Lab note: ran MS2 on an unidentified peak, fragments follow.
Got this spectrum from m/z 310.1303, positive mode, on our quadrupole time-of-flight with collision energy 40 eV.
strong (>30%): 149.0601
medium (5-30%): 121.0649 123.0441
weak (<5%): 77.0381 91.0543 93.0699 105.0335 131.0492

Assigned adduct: [M+H]+. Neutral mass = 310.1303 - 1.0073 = 309.1230 Da.
Considering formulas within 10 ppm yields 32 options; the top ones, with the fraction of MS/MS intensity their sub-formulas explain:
C16H15N5O2 +1.5 ppm, 100%
C13H16FN5O3 -2.2 ppm, 100%
C14H20N3O3P -3.9 ppm, 100%
C11H16ClN9 +4.2 ppm, 100%
C15H19NO6 +5.8 ppm, 100%
The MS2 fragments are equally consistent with C16H15N5O2 and with C11H16ClN9; C16H15N5O2 is the formula (+1.5 ppm, RDBE 12).
The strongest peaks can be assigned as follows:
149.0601 C9H9O2+, loss of C7H7N5
123.0441 C7H7O2+, loss of C9H9N5
121.0649 C8H9O+, loss of C8H7N5O
77.0381 C6H5+, loss of C10H11N5O2; phenyl
Result: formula C16H15N5O2, SMILES c1cnn(-c2cncc(NCc3ccc4c(c3)OCCO4)n2)c1
